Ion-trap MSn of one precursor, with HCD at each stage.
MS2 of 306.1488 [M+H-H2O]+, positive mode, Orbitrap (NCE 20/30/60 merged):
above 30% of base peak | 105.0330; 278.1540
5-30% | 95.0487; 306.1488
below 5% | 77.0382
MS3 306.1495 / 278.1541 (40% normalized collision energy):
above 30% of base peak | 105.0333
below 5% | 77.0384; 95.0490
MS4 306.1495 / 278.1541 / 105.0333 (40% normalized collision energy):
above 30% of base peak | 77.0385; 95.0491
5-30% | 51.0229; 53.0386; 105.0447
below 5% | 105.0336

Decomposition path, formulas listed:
C20H20NO2+, minus CO gives C19H20NO+, minus C12H15N gives C7H5O+
1. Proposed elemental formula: C20H21NO3
2. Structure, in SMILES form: O=C(OC1(C(=O)Nc2ccccc2)CCCCC1)c1ccccc1
